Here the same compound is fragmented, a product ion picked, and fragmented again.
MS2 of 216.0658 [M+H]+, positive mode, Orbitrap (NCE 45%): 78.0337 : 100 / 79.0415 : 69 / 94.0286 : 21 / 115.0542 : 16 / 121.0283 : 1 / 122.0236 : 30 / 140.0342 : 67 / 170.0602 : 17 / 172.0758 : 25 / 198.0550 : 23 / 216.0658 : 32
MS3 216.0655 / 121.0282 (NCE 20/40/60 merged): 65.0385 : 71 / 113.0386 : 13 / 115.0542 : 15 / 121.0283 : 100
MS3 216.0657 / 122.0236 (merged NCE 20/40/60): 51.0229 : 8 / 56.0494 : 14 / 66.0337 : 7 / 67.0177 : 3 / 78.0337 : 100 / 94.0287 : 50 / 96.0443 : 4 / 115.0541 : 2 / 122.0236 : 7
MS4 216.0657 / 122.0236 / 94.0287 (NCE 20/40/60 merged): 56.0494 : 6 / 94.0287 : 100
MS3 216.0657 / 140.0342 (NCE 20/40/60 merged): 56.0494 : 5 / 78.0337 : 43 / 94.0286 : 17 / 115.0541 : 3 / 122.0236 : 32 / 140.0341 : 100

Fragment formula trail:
C12H10NO3+, minus C6H6O gives C6H4NO2+, minus CO gives C5H4NO+
C12H10NO3+, minus C6H4 gives C6H6NO3+
Q: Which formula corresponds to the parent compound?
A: C12H9NO3
Q: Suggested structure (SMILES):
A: O=C(O)c1ccncc1Oc1ccccc1
